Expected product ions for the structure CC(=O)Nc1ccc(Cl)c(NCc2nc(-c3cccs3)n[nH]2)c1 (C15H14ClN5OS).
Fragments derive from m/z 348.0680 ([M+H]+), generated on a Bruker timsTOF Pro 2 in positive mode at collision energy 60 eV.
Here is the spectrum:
BEGIN PEAKS
• 110.0062 → 999;
• 108.0685 → 494;
• 109.0110 → 474;
• 152.0285 → 226;
• 143.0374 → 203;
• 155.0377 → 141;
• 164.0281 → 131;
• 125.0173 → 100;
• 142.0299 → 100;
• 107.0606 → 46;
• 120.0684 → 46;
• 119.0606 → 42;
• 128.0270 → 37;
• 98.0061 → 33;
• 80.0498 → 30
END PEAKS
Collision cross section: 174.4
